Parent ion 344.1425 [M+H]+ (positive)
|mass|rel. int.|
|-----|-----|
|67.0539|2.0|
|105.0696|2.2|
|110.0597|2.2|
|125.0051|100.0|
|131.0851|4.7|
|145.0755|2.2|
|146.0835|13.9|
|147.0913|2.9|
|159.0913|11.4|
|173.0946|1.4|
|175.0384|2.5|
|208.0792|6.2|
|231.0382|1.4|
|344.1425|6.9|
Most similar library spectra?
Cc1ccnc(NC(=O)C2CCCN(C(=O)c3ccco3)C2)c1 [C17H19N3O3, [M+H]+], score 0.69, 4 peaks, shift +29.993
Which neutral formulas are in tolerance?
C18H21N3O2S (-0.7 ppm), C13H24F3N3S2 (-3.4 ppm), C11H18FN9OS (+3.8 ppm); 27 CHNOPSFCl formulas within 5 ppm
Identify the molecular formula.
C18H21N3O2S
Q: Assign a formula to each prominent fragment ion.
159.0913 C10H11N2+; 146.0835 C9H10N2+; 125.0051 C6H5OS+
Going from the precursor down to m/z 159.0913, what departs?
C8H11NO2S
Output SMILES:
Cc1csc(C(=O)N2CCC(COc3ccc(C4CC4)nn3)C2)c1
Instrument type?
Orbitrap ID-X
Energy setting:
45% (normalized)
